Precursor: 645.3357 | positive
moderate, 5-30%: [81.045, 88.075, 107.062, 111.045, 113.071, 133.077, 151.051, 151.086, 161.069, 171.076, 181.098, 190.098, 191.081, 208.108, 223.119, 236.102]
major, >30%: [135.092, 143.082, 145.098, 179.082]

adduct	[2M+H]+
formula	C15H22N4O4
groups	amide, lactam, methoxy, pyrazole
smiles	COCCN1CN(C(=O)C2CCCOC2c2cn[nH]c2)CC1=O
instrument	Bruker timsTOF Pro 2
collision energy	60 eV
ccs	247.1
